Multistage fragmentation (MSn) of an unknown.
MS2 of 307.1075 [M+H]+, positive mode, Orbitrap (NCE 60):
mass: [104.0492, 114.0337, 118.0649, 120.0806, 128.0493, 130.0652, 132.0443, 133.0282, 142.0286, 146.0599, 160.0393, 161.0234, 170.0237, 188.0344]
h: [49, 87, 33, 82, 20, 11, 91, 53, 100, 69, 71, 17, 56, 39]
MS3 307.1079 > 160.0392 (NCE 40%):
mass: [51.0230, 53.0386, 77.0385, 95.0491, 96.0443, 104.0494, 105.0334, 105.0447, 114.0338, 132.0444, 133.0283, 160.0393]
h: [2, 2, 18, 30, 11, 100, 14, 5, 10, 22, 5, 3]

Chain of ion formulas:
C18H15N2O3+ -(C9H9NO)-> C9H6NO2+
What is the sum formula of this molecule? C18H14N2O3
Substance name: Tyrphostin AG 528
2D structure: N#CC(=Cc1ccc(O)c(O)c1)C(=O)N1CCc2ccccc21
